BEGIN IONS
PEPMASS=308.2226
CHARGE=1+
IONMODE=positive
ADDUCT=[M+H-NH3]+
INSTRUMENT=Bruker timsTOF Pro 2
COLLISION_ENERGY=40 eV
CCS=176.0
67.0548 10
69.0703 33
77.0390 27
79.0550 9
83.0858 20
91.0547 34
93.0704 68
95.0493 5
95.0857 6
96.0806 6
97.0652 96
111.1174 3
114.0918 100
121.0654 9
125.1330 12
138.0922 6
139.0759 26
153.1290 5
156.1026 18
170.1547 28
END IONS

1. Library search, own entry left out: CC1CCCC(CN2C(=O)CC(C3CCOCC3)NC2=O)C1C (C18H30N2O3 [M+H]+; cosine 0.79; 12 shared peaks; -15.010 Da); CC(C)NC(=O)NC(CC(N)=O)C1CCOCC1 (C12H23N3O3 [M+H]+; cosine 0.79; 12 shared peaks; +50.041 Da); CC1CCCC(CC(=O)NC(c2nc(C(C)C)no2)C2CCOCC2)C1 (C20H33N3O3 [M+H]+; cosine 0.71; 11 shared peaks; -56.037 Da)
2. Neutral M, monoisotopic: 324.2413
3. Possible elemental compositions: C15H33FN2O4 (-1.7 ppm), C18H32N2O3 (+1.8 ppm), C18H35ClF2 (+7.2 ppm), C16H31F3N2O (+9.3 ppm), C13H30F2N6O (-9.4 ppm); 12 CHNOPSFCl formulas within 10 ppm
4. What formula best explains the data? C18H32N2O3
5. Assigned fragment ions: 114.0918 C6H12NO+, 97.0652 C6H9O+, 93.0704 C7H9+
6. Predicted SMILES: CC1(C)CCCC(CC(=O)NC(CC(N)=O)C2CCOCC2)C1
